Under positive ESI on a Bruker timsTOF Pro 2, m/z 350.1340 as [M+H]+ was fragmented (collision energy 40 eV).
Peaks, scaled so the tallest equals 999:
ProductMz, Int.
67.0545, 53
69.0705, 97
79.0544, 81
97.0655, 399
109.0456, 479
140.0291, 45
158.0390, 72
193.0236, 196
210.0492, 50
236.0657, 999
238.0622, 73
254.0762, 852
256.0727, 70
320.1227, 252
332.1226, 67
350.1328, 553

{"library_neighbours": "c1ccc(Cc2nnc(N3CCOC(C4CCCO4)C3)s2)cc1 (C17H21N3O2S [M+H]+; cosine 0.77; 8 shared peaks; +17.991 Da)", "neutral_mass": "349.1260", "formula": "C17H20FN3O2S", "fragments": "320.1227 C16H19FN3OS+, 254.0762 C11H13FN3OS+, 236.0657 C11H11FN3S+, 109.0456 C7H6F+, 97.0655 C6H9O+", "neutral_losses": "CH2O (formaldehyde) to 320.1227", "smiles": "Fc1ccc(Cc2nnc(N3CCOC4(CCOCC4)C3)s2)cc1"}
